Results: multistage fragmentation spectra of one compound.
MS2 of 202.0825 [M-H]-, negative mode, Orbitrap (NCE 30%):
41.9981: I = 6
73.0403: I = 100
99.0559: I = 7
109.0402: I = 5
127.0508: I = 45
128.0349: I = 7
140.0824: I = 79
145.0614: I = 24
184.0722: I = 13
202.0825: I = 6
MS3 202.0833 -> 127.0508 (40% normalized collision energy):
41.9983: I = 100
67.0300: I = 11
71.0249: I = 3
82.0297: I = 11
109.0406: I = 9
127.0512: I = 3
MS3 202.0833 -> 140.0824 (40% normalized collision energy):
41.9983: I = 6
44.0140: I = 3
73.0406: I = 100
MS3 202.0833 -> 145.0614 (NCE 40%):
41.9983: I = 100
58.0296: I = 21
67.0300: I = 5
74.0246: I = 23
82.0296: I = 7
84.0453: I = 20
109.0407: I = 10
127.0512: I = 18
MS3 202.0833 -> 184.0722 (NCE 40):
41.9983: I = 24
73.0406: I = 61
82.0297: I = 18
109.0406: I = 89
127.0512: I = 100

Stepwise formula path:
C7H12N3O4- -(C2H5NO2)-> C5H7N2O2-
C7H12N3O4- -(CH2O3)-> C6H10N3O-
C7H12N3O4- -(C2H3NO)-> C5H9N2O3-
C7H12N3O4- -(H2O)-> C7H10N3O3-
Write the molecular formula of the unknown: C7H13N3O4. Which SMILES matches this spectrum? NCC(=O)NC(CCC(N)=O)C(=O)O. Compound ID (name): Glycyl-l-glutamine.
